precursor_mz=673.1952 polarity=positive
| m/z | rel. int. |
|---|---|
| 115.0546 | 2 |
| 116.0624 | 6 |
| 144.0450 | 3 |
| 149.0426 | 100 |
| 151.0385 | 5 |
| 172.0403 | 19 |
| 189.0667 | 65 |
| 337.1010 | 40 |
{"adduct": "[2M+H]+", "formula": "C19H16N2O2S", "smiles": "O=C(NC1CCSc2ccccc21)c1cc2ccccc2c(=O)[nH]1", "name": "N-(3,4-dihydro-2H-1-benzothiopyran-4-yl)-1-oxo-1,2-dihydroisoquinoline-3-carboxamide", "instrument": "Bruker timsTOF Pro 2", "collision_energy": "stepped 20/40/60 eV", "ccs": "273.7"}
